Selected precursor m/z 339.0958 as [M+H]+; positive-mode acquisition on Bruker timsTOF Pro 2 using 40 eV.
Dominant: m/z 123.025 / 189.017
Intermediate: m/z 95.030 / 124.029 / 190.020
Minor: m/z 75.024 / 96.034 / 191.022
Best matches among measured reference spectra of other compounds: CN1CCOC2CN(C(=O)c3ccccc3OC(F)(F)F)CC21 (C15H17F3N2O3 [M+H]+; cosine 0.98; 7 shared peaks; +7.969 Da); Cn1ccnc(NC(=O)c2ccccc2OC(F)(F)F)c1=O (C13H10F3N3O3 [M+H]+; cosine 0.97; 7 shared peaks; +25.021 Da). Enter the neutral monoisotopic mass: 338.0878. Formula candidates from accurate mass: C16H13F3N2O3 (+2.1 ppm), C14H18N4O2S2 (+4.2 ppm), C15H21ClF2O2S (-9.9 ppm); 99 CHNOPSFCl formulas within 10 ppm. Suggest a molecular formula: C16H13F3N2O3. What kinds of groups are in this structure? amide, benzene ring, pyridine, trifluoromethyl. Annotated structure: CC1CN(C(=O)c2ccccc2OC(F)(F)F)c2cccnc2O1.
